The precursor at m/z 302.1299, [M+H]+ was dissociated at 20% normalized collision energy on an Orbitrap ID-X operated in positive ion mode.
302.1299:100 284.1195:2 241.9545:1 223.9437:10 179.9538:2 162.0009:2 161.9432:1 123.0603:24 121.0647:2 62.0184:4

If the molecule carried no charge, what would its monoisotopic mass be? 301.1227. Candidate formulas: C16H16FN3O2 (-0.1 ppm), C8H18ClF2N7O (-1.1 ppm), C11H16F5N3O (+4.2 ppm); 17 CHNOPSFCl formulas within 5 ppm. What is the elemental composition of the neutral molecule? C16H16FN3O2. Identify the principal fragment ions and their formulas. 123.0603 C8H8F+. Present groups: amide; benzene ring; aryl fluoride. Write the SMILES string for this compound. c12cc(C(=O)NCCc3ccc(F)cc3)nnc1CCOC2.
